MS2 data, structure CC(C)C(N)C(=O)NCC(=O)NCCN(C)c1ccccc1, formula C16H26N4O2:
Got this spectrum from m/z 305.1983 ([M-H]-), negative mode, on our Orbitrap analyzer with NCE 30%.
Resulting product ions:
-----
41.9982 (rel. int. 40)
99.0559 (rel. int. 143)
106.0657 (rel. int. 1000)
127.0870 (rel. int. 62)
129.1028 (rel. int. 120)
155.0820 (rel. int. 297)
172.1082 (rel. int. 59)
198.1241 (rel. int. 557)
206.1292 (rel. int. 455)
305.1977 (rel. int. 563)
-----
